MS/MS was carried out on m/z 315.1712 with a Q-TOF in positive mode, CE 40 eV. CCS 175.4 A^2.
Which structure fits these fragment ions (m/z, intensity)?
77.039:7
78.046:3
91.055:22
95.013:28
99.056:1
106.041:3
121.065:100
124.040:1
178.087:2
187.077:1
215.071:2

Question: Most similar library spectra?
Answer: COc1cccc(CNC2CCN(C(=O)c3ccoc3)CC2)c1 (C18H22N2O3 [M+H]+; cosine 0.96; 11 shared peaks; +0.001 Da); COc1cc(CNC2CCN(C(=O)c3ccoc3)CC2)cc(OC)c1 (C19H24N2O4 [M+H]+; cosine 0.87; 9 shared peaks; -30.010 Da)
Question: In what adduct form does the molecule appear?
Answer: [M+H-H2O]+
Question: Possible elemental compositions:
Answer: C11H24N8O2S (+0.6 ppm), C18H30ClFS (+1.2 ppm), C9H26FN6O4P (+2.3 ppm), C18H24N2O4 (+2.7 ppm), C11H21FN8O3 (+7.3 ppm); 35 CHNOPSFCl formulas within 10 ppm
Question: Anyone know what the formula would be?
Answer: C18H24N2O4
Question: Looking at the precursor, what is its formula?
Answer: C18H23N2O3+
Question: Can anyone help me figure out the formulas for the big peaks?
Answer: 121.065 C8H9O+; 95.013 C5H3O2+; 91.055 C7H7+; 77.039 C6H5+
Question: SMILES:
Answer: O=C(C1COCCO1)N1CCN(Cc2ccc3c(c2)CCO3)CC1
